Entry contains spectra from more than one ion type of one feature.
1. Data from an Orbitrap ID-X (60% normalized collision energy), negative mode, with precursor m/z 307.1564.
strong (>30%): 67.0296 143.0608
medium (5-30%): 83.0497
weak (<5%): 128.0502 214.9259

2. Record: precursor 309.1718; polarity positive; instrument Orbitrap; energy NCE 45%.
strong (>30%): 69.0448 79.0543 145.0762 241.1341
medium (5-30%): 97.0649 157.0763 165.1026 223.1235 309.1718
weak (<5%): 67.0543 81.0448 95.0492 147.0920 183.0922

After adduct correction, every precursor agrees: 308.1637 from 307.1564 as [M-H]-; 308.1645 from 309.1718 as [M+H]+.
{"formula": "C18H20N4O", "fragments": "from the [M+H]+ precursor, 241.1341 C15H17N2O+; 223.1235 C15H15N2+; 145.0762 C9H9N2+; 79.0543 C6H7+; 69.0448 C3H5N2+", "smiles": "OC1CC(Cn2cccn2)CC1Nc1ccnc2ccccc12"}
